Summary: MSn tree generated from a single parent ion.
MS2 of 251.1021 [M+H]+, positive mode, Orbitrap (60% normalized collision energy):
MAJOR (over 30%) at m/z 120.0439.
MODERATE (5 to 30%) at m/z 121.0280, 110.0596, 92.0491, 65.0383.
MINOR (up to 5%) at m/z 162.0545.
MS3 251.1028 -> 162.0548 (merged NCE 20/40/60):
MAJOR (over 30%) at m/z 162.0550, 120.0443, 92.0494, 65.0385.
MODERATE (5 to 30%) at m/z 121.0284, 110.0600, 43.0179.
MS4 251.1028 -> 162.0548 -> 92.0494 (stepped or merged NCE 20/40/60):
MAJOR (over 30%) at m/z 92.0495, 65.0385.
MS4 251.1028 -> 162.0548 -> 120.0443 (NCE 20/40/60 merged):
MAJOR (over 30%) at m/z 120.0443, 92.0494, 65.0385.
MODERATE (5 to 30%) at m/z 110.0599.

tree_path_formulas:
C12H15N2O4+ -(C3H7NO2)-> C9H8NO2+ -(C3H2O2)-> C6H6N+
C12H15N2O4+ -(C3H7NO2)-> C9H8NO2+ -(C2H2O)-> C7H6NO+
Question: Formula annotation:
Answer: C12H14N2O4
Question: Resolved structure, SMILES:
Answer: CC(=O)Nc1ccc(C(=O)N(C)CC(=O)O)cc1
